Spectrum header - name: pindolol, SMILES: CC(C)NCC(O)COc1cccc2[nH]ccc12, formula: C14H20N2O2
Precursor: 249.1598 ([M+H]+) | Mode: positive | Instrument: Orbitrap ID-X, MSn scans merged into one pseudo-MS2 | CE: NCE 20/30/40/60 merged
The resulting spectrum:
peakList = [(144.081,100,"C10H10N+"),(116.107,80,"C6H14NO+"),(172.076,67,"C11H10NO+"),(134.060,54,"C8H8NO+"),(118.065,54,"C8H8N+"),(249.159,52,"C14H21N2O2+"),(146.060,48,"C9H8NO+"),(91.054,45),(117.070,35),(56.049,28,"C3H6N+"),(115.054,24),(117.057,23,"C8H7N+")]
